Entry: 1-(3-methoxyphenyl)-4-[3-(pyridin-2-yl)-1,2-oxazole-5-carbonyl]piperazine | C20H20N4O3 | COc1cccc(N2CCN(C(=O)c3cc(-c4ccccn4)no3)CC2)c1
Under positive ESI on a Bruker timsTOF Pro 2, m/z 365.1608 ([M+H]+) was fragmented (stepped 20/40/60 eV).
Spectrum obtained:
peak_mz | 78.0347 | 90.0343 | 105.0461 | 117.0450 | 118.0590 | 134.0603 | 135.0678 | 145.0401 | 147.0579 | 148.0760 | 149.0834 | 150.0917 | 162.0900 | 173.0349 | 178.0867 | 216.0773 | 242.0929 | 322.1190 | 365.1616
Intensity | 176 | 50 | 68 | 217 | 43 | 36 | 52 | 243 | 75 | 54 | 37 | 177 | 42 | 37 | 42 | 41 | 54 | 108 | 999
CCS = 198.0
